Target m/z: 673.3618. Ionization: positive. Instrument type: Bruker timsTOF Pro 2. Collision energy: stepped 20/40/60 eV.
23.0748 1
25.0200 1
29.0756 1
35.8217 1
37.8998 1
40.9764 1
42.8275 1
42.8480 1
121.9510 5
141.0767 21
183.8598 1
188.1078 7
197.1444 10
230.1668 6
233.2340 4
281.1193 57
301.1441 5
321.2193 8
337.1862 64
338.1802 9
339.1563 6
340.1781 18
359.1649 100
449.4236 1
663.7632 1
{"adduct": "[2M+H]+", "formula": "C17H22F2N4O", "rdbe": "8", "smiles": "CC(c1cc(F)ccc1F)N(C)C(=O)Nc1cnn(C(C)(C)C)c1"}
